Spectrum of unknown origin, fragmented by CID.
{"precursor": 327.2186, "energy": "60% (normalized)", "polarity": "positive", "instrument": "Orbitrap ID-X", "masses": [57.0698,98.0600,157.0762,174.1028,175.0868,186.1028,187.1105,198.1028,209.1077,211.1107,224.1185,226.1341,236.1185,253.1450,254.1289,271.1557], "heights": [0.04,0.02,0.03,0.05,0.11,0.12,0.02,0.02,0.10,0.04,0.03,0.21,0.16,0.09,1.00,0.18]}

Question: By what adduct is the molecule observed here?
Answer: [M+H]+
Question: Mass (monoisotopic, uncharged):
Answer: 326.2107
Question: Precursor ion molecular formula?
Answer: C19H27N4O+
Question: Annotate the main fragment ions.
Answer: 271.1557 C15H19N4O+, 254.1289 C15H16N3O+, 253.1450 C15H17N4+, 236.1185 C15H14N3+, 226.1341 C14H16N3+, 209.1077 C14H13N2+, 186.1028 C11H12N3+, 174.1028 C10H12N3+
Question: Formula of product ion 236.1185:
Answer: C15H14N3+
Question: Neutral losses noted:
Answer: C4H8 (butene) to 271.1557
Question: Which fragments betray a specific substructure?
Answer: 57.0698 = butyl cation
Question: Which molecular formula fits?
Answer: C19H26N4O
Question: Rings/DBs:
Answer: 9
Question: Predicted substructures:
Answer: amide, aniline nitrogen, pyridine, pyrrolidine
Question: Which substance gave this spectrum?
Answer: N-tert-butyl-1-(5,7-dimethyl-1,8-naphthyridin-2-yl)pyrrolidine-3-carboxamide
Question: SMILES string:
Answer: Cc1cc(C)c2ccc(N3CCC(C(=O)NC(C)(C)C)C3)nc2n1
